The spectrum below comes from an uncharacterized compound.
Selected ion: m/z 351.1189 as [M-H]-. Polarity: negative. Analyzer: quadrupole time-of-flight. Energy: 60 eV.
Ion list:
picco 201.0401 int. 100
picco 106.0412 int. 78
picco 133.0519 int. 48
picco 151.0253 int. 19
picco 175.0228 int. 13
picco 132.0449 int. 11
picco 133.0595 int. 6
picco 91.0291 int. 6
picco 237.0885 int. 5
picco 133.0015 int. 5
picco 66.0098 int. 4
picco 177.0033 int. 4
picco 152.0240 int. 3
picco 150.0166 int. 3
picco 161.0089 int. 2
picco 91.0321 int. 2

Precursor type [M-H]-; M(neutral) = 351.1189 + 1.0073 = 352.1262 Da.
90 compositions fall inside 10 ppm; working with C15H15F3N6O (+0.7 ppm; RDBE 10).
Candidate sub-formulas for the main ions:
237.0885 C12H9N6-, loss of C3H5F3O
201.0401 C7H4F3N4-, loss of C8H10N2O
133.0519 C6H5N4-, loss of C9H9F3N2O
132.0449 C8H6NO-, loss of C7H8F3N5
Cleavage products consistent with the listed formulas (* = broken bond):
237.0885 *c1nc2nc(C)cc(N(*)Cc3cccnc3)n2n1
201.0401 *c1cc(C)nc2nc(C(F)(F)F)nn12
133.0519 *c1nc2nc(C)cc(*)n2n1
Pretty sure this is c1ccc(CN(CCO)c2cc(C)nc3nc(C(F)(F)F)nn23)cn1 - formula checks out as C15H15F3N6O.
